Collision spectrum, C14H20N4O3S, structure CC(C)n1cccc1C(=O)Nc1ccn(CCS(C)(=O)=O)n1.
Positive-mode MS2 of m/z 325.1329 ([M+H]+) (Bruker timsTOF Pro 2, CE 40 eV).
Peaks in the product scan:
136.0764 999 C8H10NO+
110.0971 919 C7H12N+
94.0294 834 C5H4NO+
68.0499 711 C4H6N+
200.1061 272
107.0171 160 C3H7O2S+
307.1231 129 C14H19N4O2S+
110.0358 92 C4H4N3O+
216.0450 51 C7H10N3O3S+
228.1354 35
227.1297 33 C13H15N4+
185.0824 32 C10H9N4+
134.0864 29
158.0592 29
190.0653 26
172.0999 24
81.0005 20 CH5O2S+
CCS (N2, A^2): 176.9
